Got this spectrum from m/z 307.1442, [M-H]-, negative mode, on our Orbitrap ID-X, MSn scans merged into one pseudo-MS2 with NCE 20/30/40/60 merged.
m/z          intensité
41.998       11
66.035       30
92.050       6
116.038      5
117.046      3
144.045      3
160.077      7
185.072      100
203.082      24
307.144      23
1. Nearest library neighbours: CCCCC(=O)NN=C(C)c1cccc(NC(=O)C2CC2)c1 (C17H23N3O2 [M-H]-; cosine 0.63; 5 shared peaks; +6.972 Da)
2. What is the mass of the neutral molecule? 308.1525
3. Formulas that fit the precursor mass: C19H20N2O2 (-3.2 ppm), C12H25FN4S2 (+3.3 ppm), C13H25ClN2O4 (+3.9 ppm); 14 CHNOPSFCl formulas within 5 ppm
4. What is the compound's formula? C19H20N2O2
5. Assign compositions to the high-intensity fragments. 203.082 C11H11N2O2-, 185.072 C11H9N2O-, 66.035 C4H4N-
6. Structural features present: amide, benzene ring
7. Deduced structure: N(CCc1ccccc1)C(=O)c1ccccc1NC(=O)C1CC1
8. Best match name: 2-[(cyclopropylcarbonyl)amino]-N-(2-phenylethyl)benzamide
